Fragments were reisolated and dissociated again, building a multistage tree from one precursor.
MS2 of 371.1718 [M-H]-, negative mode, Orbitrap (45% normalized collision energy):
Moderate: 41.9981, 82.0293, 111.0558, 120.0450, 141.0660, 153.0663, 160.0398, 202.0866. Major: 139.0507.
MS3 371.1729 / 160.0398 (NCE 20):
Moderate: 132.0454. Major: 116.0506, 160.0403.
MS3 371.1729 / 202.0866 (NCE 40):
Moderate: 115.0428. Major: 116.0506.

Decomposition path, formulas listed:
C19H23N4O4-, minus C10H17N3O2 gives C9H6NO2-
C19H23N4O4-, minus C7H11N3O2 gives C12H12NO2-
1. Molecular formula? C19H24N4O4
2. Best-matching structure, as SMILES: CC(C)C(NC(=O)c1ccccc1)C(=O)NCc1cc(=O)n(C)c(=O)n1C
